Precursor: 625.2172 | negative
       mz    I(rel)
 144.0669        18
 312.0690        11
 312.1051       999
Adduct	[2M-H]-
Neutral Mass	313.1126
Formula	C15H17F2NO4
Fragments	312.1051 C15H16F2NO4-
Smiles	O=C(O)CC1CN(C(=O)CCc2cc(F)ccc2F)CCO1
Name	2-{4-[3-(2,5-difluorophenyl)propanoyl]morpholin-2-yl}acetic acid
Instrument	Bruker timsTOF Pro 2
Collision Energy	20 eV
Ccs	232.9
